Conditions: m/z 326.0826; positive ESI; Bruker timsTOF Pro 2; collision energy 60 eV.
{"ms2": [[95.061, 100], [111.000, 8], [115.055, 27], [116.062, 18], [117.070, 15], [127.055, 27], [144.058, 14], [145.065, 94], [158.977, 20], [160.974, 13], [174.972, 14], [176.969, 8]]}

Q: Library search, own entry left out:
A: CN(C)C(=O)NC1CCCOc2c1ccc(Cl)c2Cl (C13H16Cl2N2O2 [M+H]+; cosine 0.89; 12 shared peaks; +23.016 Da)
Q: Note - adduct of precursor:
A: [M+H]+
Q: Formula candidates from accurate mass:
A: C15H17Cl2N3O (+1.4 ppm), C9H19Cl2F2N3O3 (-5.6 ppm), C8H14Cl2FN9 (+6.1 ppm); 75 CHNOPSFCl formulas within 10 ppm
Q: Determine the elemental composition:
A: C15H17Cl2N3O
Q: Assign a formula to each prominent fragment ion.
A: 174.972 C7H5Cl2O+; 158.977 C7H5Cl2+; 145.065 C10H9O+; 111.000 C6H4Cl+; 95.061 C5H7N2+
Q: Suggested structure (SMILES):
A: Cn1cnc(CNC2CCCOc3c2ccc(Cl)c3Cl)c1
Q: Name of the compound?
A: 8,9-dichloro-N-[(1-methyl-1H-imidazol-4-yl)methyl]-2,3,4,5-tetrahydro-1-benzoxepin-5-amine
